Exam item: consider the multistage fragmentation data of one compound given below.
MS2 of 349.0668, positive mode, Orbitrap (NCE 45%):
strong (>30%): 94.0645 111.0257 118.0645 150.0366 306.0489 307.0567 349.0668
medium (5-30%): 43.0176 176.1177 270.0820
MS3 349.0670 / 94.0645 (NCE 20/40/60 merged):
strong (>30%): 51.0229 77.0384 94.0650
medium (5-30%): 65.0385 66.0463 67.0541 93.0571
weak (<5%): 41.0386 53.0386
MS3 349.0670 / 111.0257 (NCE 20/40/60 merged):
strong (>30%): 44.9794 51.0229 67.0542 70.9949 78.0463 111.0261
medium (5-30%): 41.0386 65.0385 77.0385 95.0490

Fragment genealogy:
C16H17N2O3S2+, minus C10H9NO3S2 gives C6H8N+
C16H17N2O3S2+, minus C10H10N2O3S gives C6H7S+
1. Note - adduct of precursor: [M+H]+
2. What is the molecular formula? C16H16N2O3S2
3. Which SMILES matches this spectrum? Cc1cc(-c2csc(Nc3ccc(S(C)(=O)=O)cc3)n2)c(C)o1
